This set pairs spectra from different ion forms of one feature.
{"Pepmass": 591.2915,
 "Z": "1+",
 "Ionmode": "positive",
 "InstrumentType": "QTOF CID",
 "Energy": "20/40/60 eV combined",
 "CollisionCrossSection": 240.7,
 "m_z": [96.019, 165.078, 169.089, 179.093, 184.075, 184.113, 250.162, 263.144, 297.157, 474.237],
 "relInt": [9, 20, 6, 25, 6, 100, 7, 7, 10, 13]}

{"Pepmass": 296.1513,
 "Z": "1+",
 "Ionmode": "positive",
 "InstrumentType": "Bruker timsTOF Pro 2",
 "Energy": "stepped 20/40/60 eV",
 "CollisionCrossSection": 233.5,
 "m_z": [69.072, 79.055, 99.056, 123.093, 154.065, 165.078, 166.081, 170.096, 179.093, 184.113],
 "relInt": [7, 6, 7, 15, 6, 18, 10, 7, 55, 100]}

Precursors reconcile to 295.1421 from 591.2915 as [2M+H]+; 295.1440 from 296.1513 as [M+H]+.
- Elemental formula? C16H17N5O
- Determine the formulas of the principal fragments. from the [2M+H]+ precursor, 184.113 C13H14N+, 184.075 C12H10NO+, 179.093 C8H11N4O+, 165.078 C7H9N4O+, 96.019 C3H2N3O+
- Output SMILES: O=C(c1c[nH]nn1)N1CCCCC1c1cc2ccccc2[nH]1
